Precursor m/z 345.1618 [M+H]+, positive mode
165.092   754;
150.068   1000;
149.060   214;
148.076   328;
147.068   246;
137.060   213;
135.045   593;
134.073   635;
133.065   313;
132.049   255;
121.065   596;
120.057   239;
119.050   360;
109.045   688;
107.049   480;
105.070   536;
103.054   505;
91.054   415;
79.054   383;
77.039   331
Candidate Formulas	C19H21FN2O3 (+2.6 ppm), C19H24N2O2S (-3.9 ppm), C13H23F3N2O5 (-4.0 ppm), C22H20N2O2 (+5.9 ppm), C12H26F2N4OS2 (+8.5 ppm); 63 CHNOPSFCl formulas within 10 ppm
Formula	C19H21FN2O3
Fragments	134.073 C9H10O+, 121.065 C8H9O+, 109.045 C7H6F+, 107.049 C7H7O+, 105.070 C8H9+, 103.054 C8H7+, 91.054 C7H7+, 79.054 C6H7+
Diagnostic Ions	121.065 = methoxybenzyl; 109.045 = fluorobenzyl; 107.049 = hydroxybenzyl; 91.054 = benzyl/tropylium
Smiles	c1cc(F)cc(CNC(=O)N2CCc3cc(OC)c(OC)cc3C2)c1
Instrument	Bruker timsTOF Pro 2
Collision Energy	60 eV
Ccs	187.9
